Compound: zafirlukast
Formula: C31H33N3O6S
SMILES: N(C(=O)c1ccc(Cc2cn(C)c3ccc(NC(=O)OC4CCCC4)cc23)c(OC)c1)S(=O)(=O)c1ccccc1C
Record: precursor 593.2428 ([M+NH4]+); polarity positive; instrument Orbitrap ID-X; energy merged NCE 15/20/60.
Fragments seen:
91.0538 (13), 119.0488 (53), 159.0915 (15), 185.0708 (32), 265.1331 (39), 355.1281 (100), 423.1913 (14), 464.1636 (22)
